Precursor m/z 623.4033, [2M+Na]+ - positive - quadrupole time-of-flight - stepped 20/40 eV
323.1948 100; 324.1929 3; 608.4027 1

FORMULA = C16H24N6
FRAGMENTS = 323.1948 C16H24N6Na+
